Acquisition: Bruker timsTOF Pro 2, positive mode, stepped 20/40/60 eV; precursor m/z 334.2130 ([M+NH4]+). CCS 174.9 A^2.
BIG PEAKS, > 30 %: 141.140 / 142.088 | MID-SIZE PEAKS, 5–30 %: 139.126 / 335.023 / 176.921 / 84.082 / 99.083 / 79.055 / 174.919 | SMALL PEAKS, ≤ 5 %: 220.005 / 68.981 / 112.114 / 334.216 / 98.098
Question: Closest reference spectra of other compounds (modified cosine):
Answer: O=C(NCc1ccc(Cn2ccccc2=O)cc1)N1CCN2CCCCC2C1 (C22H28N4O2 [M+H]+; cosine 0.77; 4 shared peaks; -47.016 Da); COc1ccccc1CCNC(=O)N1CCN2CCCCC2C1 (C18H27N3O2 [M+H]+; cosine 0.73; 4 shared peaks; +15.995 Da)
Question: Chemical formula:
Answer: C18H24N2O3
Question: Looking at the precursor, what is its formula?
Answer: C18H28N3O3+
Question: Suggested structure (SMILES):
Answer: Cc1oc2ccccc2c1C(=O)N1CC(C)N(CCO)C(C)C1
